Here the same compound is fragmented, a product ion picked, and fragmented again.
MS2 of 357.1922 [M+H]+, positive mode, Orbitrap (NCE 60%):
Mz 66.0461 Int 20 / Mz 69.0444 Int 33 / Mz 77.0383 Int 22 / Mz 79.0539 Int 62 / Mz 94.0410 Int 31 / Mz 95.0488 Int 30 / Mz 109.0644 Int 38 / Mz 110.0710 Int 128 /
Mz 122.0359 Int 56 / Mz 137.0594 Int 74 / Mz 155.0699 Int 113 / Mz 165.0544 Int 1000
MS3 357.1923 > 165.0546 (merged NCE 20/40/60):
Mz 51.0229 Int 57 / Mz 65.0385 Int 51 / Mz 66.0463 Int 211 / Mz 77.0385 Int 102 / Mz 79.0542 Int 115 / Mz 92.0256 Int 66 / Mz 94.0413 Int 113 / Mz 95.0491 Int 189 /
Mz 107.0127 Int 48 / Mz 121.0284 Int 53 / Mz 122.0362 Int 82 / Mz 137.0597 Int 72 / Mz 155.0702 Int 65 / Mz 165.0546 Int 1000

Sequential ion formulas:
C19H25N4O3+ -(C10H16N4)-> C9H9O3+
1. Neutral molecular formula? C19H24N4O3
2. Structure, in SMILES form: COc1ccc(C(=O)N2CCC(Nc3ccnc(C)n3)CC2)cc1OC
